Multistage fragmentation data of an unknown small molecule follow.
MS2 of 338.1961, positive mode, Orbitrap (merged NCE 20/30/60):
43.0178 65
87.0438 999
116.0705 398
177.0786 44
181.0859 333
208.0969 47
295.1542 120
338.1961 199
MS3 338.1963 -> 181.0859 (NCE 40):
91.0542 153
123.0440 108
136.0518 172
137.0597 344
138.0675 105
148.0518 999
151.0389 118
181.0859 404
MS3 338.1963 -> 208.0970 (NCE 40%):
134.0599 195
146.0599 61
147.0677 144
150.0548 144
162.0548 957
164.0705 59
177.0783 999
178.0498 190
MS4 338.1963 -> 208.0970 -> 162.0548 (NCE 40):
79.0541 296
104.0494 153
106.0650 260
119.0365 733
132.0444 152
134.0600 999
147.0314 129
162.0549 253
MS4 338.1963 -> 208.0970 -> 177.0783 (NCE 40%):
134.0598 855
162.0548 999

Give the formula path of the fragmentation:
C18H28NO5+ -(C8H15NO2)-> C10H13O3+
C18H28NO5+ -(C7H14O2)-> C11H14NO3+ -(C2H6O)-> C9H8NO2+
C18H28NO5+ -(C7H14O2)-> C11H14NO3+ -(CH3O)-> C10H11NO2+
{"adduct": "[M+H]+", "formula": "C18H27NO5", "smiles": "O(C)c1c(OC)cc(C2NCCC3(OCCO3)C2(C)C)cc1OC"}
